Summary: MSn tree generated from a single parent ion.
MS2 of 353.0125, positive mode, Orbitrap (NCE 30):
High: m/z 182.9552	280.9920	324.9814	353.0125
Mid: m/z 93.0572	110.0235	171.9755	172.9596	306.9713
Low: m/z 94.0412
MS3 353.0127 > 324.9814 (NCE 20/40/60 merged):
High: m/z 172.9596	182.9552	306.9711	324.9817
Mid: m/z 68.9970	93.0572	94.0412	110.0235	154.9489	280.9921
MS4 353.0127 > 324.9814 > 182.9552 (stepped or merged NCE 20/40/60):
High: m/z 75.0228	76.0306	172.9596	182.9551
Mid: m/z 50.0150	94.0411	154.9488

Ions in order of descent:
C14H14BrN2O4+ -(C2H4)-> C12H10BrN2O4+
adduct: [M+H]+
formula: C14H13BrN2O4
smiles: Brc1cccc(-n2nc(C(=O)OCC)c(OC)cc2=O)c1
